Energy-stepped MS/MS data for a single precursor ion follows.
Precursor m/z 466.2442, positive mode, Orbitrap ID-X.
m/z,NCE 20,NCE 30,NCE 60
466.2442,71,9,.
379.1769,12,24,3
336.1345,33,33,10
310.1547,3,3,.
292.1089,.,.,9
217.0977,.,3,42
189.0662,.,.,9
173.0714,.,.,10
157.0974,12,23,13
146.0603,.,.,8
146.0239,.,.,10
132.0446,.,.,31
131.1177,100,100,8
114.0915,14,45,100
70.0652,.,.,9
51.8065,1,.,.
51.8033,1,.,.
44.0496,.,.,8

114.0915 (C6H12NO+) becomes the base peak at high energy, while 131.1177 (C6H15N2O+) holds that role at low energy.
1. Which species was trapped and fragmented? [M+H]+
2. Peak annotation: 379.1769 C21H23N4O3+, 336.1345 C19H18N3O3+, 217.0977 C12H13N2O2+, 173.0714 C10H9N2O+, 157.0974 C7H13N2O2+, 146.0239 C8H4NO2+, 132.0446 C8H6NO+, 131.1177 C6H15N2O+
3. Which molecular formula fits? C25H31N5O4
4. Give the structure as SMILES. O=C(NCCN1CCOCC1)Nc1ccc(C(=O)C=Cc2cccc(N3CCOCC3)n2)cc1
